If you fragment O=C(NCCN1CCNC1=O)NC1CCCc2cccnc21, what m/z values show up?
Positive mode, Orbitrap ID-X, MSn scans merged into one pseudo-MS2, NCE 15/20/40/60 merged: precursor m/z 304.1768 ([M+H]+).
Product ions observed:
strong (>30%): 113.0708 [C5H9N2O+] 117.0572 [C8H7N+] 130.0974 [C5H12N3O+] 132.0806 [C9H10N+]
medium (5-30%): 42.0339 [C2H4N+] 70.0287 [C3H4NO+] 70.0650 [C4H8N+] 71.0603 [C3H7N2+] 89.0385 [C7H5+] 90.0463 [C7H6+] 130.0650 [C9H8N+] 149.1073 [C9H13N2+] 175.0867 [C10H11N2O+] 304.1772 [C15H22N5O2+]
weak (<5%): 44.0495 [C2H6N+] 150.0913
